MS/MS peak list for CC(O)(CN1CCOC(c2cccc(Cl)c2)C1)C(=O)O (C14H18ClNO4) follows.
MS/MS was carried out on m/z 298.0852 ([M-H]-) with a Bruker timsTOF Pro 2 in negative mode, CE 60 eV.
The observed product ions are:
| m/z | rel. int. | ion |
|---|---|---|
| 82.029 | 64 | C4H4NO- |
| 84.046 | 34 | C4H6NO- |
| 87.008 | 79 | C3H3O3- |
| 96.044 | 69 | C5H6NO- |
| 108.046 | 38 | C6H6NO- |
| 111.001 | 100 | C6H4Cl- |
| 125.047 | 19 | C6H7NO2- |
| 153.006 | 33 |  |
| 153.010 | 93 | C8H6ClO- |
| 153.023 | 26 |  |
Ion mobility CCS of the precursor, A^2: 171.0
